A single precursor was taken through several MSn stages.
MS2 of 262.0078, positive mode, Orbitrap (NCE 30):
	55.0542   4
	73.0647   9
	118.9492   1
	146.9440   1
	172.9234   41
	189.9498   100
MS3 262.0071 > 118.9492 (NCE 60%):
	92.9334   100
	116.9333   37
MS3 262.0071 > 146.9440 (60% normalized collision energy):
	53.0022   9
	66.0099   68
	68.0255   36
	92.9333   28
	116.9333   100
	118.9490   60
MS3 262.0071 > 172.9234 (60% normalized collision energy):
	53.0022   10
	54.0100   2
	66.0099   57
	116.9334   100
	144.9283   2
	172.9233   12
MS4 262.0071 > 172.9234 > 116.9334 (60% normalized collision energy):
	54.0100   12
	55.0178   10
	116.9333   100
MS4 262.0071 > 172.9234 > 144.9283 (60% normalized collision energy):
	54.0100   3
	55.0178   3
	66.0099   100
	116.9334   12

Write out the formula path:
C9H13BrNO3+ -(C6H9NO3)-> C3H4Br+
C9H13BrNO3+ -(C5H9NO2)-> C4H4BrO+
C9H13BrNO3+ -(C4H11NO)-> C5H2BrO2+ -(C2O2)-> C3H2Br+
C9H13BrNO3+ -(C4H11NO)-> C5H2BrO2+ -(CO)-> C4H2BrO+
{"adduct": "[M+H]+", "formula": "C9H12BrNO3", "smiles": "OCC(C)(C)NC(=O)c1ccc(Br)o1"}
